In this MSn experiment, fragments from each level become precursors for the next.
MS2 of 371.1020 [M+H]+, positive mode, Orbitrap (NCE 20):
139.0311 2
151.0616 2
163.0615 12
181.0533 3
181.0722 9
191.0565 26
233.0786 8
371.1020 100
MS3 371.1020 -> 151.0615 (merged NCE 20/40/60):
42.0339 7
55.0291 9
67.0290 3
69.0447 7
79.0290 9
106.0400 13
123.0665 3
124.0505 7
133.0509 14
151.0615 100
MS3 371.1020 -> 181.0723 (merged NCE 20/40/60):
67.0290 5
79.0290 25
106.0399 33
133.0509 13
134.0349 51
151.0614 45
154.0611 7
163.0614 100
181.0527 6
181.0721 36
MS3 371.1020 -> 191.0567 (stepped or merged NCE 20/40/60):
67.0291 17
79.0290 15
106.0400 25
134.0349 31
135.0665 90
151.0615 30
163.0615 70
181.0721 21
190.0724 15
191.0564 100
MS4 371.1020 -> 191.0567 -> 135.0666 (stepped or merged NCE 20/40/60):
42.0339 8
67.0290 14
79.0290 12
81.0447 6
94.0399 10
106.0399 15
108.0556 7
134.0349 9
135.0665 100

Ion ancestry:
C17H16ClN6O2+ -(C11H9ClN2O)-> C6H7N4O+
Formula	C17H15ClN6O2
Smiles	Cn1cnc2ncn(Cc3nc(CCc4ccc(Cl)cc4)no3)c(=O)c21
